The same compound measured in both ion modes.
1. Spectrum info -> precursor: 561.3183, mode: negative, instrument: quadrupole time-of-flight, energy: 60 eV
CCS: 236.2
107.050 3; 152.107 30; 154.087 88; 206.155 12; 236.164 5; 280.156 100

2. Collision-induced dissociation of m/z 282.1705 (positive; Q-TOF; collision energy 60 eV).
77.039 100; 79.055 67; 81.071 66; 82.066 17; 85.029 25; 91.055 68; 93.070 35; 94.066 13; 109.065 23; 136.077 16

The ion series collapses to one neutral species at 281.1628 from 561.3183 as [2M-H]-, 281.1632 from 282.1705 as [M+H]+.
FORMULA: C15H23NO4
FRAGMENTS: from the [2M-H]- precursor, 280.156 C15H22NO4-, 236.164 C14H22NO2-, 206.155 C13H20NO-, 154.087 C8H12NO2-, 152.107 C9H14NO-
SMILES: O=C(O)C1CC12CCN(C(=O)CCC1CCCO1)CC2
